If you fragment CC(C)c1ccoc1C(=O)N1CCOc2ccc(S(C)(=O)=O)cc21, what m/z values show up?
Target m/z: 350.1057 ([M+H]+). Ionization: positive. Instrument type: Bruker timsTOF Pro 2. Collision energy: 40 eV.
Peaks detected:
   peak_mz    rel_int        Ion
================================
   77.0386       0.05      C6H5+
   79.0540       0.08      C6H7+
   81.0699       0.13      C6H9+
   91.0545       0.17      C7H7+
   93.0702       0.03      C7H9+
   95.0133       0.07    C5H3O2+
   95.0498       0.03     C6H7O+
  104.0495       0.03     C7H6N+
  105.0572       0.05     C7H7N+
  107.0495       0.03     C7H7O+
  109.0288       0.16
  109.0651       0.21     C7H9O+
  119.0372       0.02    C7H5NO+
  119.0497       0.11     C8H7O+
  133.0530       0.16    C8H7NO+
  137.0602       1.00    C8H9O2+
  198.0224       0.15  C8H8NO3S+
  212.0380       0.37 C9H10NO3S+
  229.0730       0.03 C13H11NO3+
  240.0316       0.02 C10H10NO4S+
